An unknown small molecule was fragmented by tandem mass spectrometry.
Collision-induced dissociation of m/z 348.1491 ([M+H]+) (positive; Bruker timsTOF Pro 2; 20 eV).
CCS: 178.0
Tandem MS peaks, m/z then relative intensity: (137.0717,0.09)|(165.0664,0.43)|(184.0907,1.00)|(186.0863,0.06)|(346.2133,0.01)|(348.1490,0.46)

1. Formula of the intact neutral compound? C16H21N5O2S
2. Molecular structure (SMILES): s1cnc(CN2CCN(C(=O)Cc3c(C)nc(C)[nH]c3=O)CC2)c1
